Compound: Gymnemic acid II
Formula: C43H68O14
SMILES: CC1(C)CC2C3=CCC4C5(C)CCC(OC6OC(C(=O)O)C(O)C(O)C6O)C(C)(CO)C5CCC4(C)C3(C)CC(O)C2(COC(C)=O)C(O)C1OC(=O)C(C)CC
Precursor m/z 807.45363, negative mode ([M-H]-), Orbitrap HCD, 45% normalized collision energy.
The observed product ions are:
peak  M/Z  I  Ion
1  57.03425  0.07  C3H5O-
2  59.01348  0.21  C2H3O2-
3  71.01351  0.30  C3H3O2-
4  72.99280  0.06  C2HO3-
5  73.02911  0.03  C3H5O2-
6  75.00842  0.87  C2H3O3-
7  85.02917  1.00  C4H5O2-
8  87.00842  0.14  C3H3O3-
9  89.02416  0.04  C3H5O3-
10  95.01359  0.08  C5H3O2-
11  99.00846  0.16  C4H3O3-
12  101.06051  0.77  C5H9O2-
13  112.01646  0.03  C5H4O3-
14  113.02416  0.91  C5H5O3-
15  115.00337  0.06  C4H3O4-
16  116.01150  0.04  C4H4O4-
17  117.01897  0.04  C4H5O4-
18  129.01914  0.05  C5H5O4-
19  157.01403  0.06  C6H5O5-
20  175.02469  0.05  C6H7O6-
